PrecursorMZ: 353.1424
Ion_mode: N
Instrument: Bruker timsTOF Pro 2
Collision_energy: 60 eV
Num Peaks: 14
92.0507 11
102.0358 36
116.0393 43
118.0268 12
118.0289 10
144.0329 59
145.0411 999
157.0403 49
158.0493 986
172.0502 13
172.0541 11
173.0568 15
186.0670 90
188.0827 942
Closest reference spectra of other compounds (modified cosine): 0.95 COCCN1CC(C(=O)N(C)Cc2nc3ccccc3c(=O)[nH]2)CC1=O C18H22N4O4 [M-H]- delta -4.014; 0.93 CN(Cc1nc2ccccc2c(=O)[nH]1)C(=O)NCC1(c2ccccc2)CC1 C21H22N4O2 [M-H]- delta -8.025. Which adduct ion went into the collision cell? [M-H]-. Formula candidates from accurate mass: C11H21ClF2N8O (+0.5 ppm), C10H22N6O8 (-0.7 ppm), C19H19FN4O2 (+1.3 ppm), C14H17F3N8 (-8.9 ppm), C19H24F2O2S (+8.9 ppm); 66 CHNOPSFCl formulas within 10 ppm. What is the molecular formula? C19H19FN4O2. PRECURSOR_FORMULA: C19H18FN4O2-. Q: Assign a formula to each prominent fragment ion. 188.0827 C10H10N3O-; 186.0670 C10H8N3O-; 157.0403 C9H5N2O-; 145.0411 C8H5N2O-; 144.0329 C8H4N2O-. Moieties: urea, benzene ring, pyrimidine, aryl fluoride. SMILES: CN(Cc1nc2ccccc2c(=O)[nH]1)C(=O)NCCc1ccc(F)cc1. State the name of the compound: 1-[2-(4-fluorophenyl)ethyl]-3-methyl-3-[(4-oxo-3,4-dihydroquinazolin-2-yl)methyl]urea.
